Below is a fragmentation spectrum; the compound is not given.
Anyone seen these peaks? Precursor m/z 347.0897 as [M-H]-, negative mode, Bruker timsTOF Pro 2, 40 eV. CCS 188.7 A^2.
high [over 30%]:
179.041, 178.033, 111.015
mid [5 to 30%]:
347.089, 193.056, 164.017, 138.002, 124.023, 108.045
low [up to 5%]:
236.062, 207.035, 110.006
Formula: C17H20N2O2S2
Smiles: Cc1cc(NC(=O)C2CC2)sc1C(=O)N(C)C(C)c1cccs1
Name: 5-cyclopropaneamido-N,3-dimethyl-N-[1-(thiophen-2-yl)ethyl]thiophene-2-carboxamide
